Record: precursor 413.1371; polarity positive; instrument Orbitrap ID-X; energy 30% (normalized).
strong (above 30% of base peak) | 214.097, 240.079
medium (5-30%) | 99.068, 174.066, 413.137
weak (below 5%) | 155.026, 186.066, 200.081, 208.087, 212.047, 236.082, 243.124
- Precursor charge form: [M+H]+
- Theoretical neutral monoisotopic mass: 412.1302
- What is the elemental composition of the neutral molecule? C21H21ClN4O3
- What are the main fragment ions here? 240.079 C12H15ClNO2+; 214.097 C12H12N3O+; 174.066 C9H8N3O+; 155.026 C8H8ClO+; 99.068 C5H9NO+
- Identify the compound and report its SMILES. Cc1cc(OCC(=O)NCCCn2nc(-c3ccncc3)ccc2=O)ccc1Cl
